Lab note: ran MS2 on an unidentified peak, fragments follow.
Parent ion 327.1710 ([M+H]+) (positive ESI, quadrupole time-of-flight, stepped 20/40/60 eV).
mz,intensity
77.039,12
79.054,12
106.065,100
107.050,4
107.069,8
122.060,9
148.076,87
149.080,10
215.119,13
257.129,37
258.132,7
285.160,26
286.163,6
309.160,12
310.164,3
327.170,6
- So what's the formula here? C19H22N2O3
- Canonical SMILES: CC(=O)Nc1cccc(COc2cccc(NC(=O)C(C)C)c2)c1
